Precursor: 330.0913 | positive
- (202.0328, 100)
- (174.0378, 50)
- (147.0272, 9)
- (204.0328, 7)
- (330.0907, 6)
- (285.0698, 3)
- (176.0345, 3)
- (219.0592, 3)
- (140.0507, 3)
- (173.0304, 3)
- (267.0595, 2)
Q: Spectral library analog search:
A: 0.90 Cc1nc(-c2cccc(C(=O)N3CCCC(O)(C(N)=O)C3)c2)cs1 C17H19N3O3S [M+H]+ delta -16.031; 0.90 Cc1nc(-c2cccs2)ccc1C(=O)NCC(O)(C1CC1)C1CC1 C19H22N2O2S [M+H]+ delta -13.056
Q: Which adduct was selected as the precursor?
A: [M+H]+
Q: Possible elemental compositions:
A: C16H15N3O3S (+1.9 ppm), C8H16F5N3O3S (+2.3 ppm), C18H16ClNO3 (+6.5 ppm), C9H12FN9O2S (+6.5 ppm), C12H17ClN5O2P (+9.7 ppm); 70 CHNOPSFCl formulas within 10 ppm
Q: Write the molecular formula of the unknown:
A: C16H15N3O3S
Q: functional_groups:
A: amide, imide, pyridine, thiophene
Q: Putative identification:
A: N-(2,6-dioxopiperidin-3-yl)-2-methyl-6-(thiophen-2-yl)pyridine-3-carboxamide
Q: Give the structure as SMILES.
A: Cc1nc(-c2cccs2)ccc1C(=O)NC1CCC(=O)NC1=O
Q: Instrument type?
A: Bruker timsTOF Pro 2
Q: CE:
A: 40 eV
Q: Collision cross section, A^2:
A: 181.5
